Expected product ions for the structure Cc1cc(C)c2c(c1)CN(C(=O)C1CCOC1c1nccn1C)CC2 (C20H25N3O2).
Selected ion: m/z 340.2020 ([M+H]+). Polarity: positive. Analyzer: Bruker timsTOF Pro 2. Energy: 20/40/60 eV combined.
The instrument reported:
105.0707	3
109.0405	3
111.0560	8
128.0626	3
130.0753	8
133.0770	5
135.0926	5
145.1014	19
155.0738	4
170.0976	15
173.0845	9
179.0827	76
181.0981	8
188.1082	23
254.1663	4
340.2022	100
Collision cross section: 185.2
